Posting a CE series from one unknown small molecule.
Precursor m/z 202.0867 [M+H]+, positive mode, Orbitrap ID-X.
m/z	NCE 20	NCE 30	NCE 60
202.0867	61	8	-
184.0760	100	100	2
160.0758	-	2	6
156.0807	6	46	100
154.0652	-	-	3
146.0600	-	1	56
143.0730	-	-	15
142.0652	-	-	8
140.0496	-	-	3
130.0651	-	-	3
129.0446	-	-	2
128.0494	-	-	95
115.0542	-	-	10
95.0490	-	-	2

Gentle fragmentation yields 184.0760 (C12H10NO+) as the main ion, while stronger fragmentation makes 156.0807 (C11H10N+) the main ion.
Key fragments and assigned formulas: 184.0760 C12H10NO+, 156.0807 C11H10N+, 143.0730 C10H9N+, 128.0494 C9H6N+. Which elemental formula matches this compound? C12H11NO2. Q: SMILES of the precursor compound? O=C(O)CCc1ccc2ccccc2n1. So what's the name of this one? 2-quinolinepropanoic acid.
